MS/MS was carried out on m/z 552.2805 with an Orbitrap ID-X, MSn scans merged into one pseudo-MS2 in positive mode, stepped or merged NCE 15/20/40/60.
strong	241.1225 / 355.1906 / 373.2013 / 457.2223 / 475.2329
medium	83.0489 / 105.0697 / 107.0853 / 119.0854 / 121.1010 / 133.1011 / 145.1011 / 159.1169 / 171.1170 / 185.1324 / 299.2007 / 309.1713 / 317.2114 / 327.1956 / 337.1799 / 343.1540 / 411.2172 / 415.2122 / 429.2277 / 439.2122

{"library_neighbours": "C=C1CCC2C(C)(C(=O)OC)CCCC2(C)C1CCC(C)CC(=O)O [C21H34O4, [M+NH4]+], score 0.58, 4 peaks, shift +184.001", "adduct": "[M+NH4]+", "neutral_mass": "534.2465", "candidate_formulas": "C28H38O10 (+0.3 ppm), C21H44ClFN4O4S2 (-1.8 ppm), C21H43O13P (+4.8 ppm); 166 CHNOPSFCl formulas within 5 ppm", "formula": "C28H38O10", "fragments": "475.2329 C26H35O8+, 457.2223 C26H33O7+, 355.1906 C22H27O4+", "class": "Lipids and lipid-like molecules > Steroids and steroid derivatives > Steroid lactones", "smiles": "C=C1CC2C3(C)C(O)CC(=O)C(C)(C)C3C(O)C(OC(C)=O)C2(C)C2C(=O)OC(C)(C(=O)OC)C(=O)C12C"}
